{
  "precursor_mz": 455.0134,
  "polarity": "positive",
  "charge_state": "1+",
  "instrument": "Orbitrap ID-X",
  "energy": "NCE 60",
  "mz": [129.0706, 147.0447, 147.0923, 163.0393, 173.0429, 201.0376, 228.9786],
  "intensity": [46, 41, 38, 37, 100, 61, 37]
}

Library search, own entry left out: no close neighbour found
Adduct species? [M+H]+
Which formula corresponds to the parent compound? C18H15ClN2O6S2
DBE: 12
Class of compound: Organoheterocyclic compounds > Benzodioxoles
Anyone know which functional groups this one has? ketone, sulfonamide, benzene ring, thiophene, aryl chloride
Structure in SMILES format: Cc1cc2c(cc1CC(=O)c1sccc1S(=O)(=O)Nc1onc(C)c1Cl)OCO2
Name: Sitaxsentan
